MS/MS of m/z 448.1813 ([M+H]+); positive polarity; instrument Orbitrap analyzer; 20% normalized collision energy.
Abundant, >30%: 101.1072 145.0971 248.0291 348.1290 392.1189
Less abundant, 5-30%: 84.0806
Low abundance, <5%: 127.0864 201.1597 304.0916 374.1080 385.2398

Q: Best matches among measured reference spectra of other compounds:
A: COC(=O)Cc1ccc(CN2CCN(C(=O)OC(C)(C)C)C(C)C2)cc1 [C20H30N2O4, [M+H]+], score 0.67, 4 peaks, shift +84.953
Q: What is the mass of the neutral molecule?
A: 447.1740
Q: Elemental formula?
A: C21H26FN5O3S
Q: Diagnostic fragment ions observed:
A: 84.0806 = tetrahydropyridinium (piperidine type)
Q: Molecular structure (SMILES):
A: CC(C)(C)OC(=O)NC1CCN(C(c2cccc(F)c2)c2sc3ncnn3c2O)CC1
